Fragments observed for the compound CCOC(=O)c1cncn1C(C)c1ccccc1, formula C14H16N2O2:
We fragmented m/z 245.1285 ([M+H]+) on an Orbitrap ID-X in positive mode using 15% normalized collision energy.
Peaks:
strong (>30%): 141.0654
medium (5-30%): 95.0236 105.0695 113.0341
